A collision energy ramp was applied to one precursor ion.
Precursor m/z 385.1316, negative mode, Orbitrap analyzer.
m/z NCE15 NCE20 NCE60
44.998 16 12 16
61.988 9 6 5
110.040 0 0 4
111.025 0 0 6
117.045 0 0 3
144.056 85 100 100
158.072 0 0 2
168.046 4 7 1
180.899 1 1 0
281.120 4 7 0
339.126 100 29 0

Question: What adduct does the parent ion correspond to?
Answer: [M+HCOO]-
Question: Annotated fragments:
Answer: 339.126 C18H16FN4O2-
Question: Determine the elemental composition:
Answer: C18H17FN4O2
Question: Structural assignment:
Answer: O=C(COc1ccc(F)cc1)NCCn1cc(-c2ccncc2)cn1
